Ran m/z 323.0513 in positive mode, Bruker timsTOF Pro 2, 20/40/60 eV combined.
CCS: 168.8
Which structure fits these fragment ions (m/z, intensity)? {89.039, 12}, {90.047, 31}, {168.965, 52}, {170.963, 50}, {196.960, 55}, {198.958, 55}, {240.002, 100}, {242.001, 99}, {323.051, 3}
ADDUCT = [M+H]+
FORMULA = C13H15BrN4O
SMILES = Cc1ccc(Br)cc1C(=O)NCCn1cnnc1C
NAME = 5-bromo-2-methyl-N-[2-(3-methyl-4H-1,2,4-triazol-4-yl)ethyl]benzamide
